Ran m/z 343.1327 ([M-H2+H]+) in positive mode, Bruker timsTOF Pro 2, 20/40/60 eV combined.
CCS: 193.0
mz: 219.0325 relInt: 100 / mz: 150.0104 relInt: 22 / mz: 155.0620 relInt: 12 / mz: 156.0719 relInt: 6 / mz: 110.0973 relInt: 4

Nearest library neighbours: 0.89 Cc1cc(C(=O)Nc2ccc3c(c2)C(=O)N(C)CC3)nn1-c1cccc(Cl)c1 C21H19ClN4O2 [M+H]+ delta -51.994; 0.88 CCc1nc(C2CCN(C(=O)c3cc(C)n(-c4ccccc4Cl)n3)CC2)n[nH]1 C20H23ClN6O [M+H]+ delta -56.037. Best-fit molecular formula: C18H21ClN4O. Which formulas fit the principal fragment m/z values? 219.0325 C11H8ClN2O+; 110.0973 C7H12N+. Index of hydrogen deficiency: 10. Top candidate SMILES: Cc1cc(C(=O)N2CCCC3CNCC32)nn1-c1cccc(Cl)c1.
